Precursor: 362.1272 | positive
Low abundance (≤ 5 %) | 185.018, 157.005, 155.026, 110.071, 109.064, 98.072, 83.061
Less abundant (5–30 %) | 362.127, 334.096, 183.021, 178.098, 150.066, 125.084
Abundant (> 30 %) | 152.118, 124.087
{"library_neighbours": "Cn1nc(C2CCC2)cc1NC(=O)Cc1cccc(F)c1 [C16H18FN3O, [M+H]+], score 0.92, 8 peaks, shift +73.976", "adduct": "[M+H]+", "formula": "C18H20ClN3O3", "precursor_ion": "C18H21ClN3O3+", "fragments": "334.096 C16H17ClN3O3+; 183.021 C9H8ClO2+; 178.098 C9H12N3O+; 152.118 C8H14N3+; 150.066 C7H8N3O+; 124.087 C6H10N3+", "smiles": "Cn1nc(C2CCC2)cc1NC(=O)Cc1cc(Cl)c2c(c1)OCCO2", "name": "2-(8-chloro-2,3-dihydro-1,4-benzodioxin-6-yl)-N-(3-cyclobutyl-1-methyl-1H-pyrazol-5-yl)acetamide", "instrument": "Bruker timsTOF Pro 2", "collision_energy": "40 eV", "ccs": "192.6"}
